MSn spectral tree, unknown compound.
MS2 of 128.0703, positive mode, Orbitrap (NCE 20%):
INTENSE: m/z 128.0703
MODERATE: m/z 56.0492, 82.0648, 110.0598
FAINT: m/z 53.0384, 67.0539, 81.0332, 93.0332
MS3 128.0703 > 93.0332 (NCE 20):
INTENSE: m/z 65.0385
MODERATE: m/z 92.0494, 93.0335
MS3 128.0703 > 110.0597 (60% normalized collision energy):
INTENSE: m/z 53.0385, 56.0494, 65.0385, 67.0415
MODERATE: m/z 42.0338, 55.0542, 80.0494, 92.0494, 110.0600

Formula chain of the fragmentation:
C6H10NO2+ -(H5NO)-> C6H5O+
C6H10NO2+ -(H2O)-> C6H8NO+
Ionized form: [M+H]+. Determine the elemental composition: C6H9NO2. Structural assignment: O=C(O)C12CC(CN1)C2.
